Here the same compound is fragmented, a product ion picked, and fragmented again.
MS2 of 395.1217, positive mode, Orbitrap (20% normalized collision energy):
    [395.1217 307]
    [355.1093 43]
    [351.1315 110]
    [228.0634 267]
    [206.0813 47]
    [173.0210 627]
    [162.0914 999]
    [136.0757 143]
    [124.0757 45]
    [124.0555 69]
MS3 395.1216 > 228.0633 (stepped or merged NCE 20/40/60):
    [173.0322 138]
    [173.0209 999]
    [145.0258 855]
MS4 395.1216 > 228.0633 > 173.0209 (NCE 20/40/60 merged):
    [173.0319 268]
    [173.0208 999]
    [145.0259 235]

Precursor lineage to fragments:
C19H18F3N2O4+ -(C8H9NO3)-> C11H9F3NO+ -(C3H5N)-> C8H4F3O+
Adduct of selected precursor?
[M+H]+
Candidate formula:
C19H17F3N2O4
Elucidated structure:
COc1ccc(N2CC(CNC(=O)c3cccc(C(F)(F)F)c3)OC2=O)cc1
